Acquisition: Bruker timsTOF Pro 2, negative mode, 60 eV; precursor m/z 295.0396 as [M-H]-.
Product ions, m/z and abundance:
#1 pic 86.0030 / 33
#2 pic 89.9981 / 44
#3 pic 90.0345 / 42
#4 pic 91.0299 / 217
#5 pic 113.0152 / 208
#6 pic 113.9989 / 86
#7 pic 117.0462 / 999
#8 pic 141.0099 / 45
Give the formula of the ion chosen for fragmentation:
C15H8ClN4O-
Propose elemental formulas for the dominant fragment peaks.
141.0099 C8HN2O-, 117.0462 C7H5N2-, 113.0152 C7HN2-
Interpret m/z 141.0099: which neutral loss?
C7H7ClN2
What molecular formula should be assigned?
C15H9ClN4O
Double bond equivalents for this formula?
13
Structural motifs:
amide, nitrile, benzene ring, pyridine, imidazole, aryl chloride
Propose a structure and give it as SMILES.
N#Cc1cc(NC(=O)c2ccc3nccn3c2)ccc1Cl
